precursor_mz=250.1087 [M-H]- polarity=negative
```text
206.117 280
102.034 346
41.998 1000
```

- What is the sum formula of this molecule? C13H17NO4
- Which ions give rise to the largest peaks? 102.034 C7H4N-; 41.998 CNO-
- Which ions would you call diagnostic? 41.998 = cyanate
- Proposed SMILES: COCC(C)(C)NC(=O)c1ccc(C(=O)O)cc1
- Instrument: Orbitrap ID-X
- Energy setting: NCE 60
